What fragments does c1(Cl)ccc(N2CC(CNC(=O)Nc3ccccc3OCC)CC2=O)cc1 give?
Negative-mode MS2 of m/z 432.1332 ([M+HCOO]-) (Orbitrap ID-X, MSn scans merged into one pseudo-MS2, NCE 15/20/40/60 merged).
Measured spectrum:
386.1275, 22.9 (C20H21ClN3O3-)
249.0431, 8.7 (C12H10ClN2O2-)
223.0640, 100.0 (C11H12ClN2O-)
166.0427, 33.1 (C9H9ClN-)
136.0763, 4.1 (C8H10NO-)
126.0115, 19.6 (C6H5ClN-)
108.0452, 36.9 (C6H6NO-)
107.0374, 13.6
96.0454, 2.4 (C5H6NO-)
82.0298, 3.6 (C4H4NO-)
44.9978, 19.9
41.9983, 45.4 (CNO-)
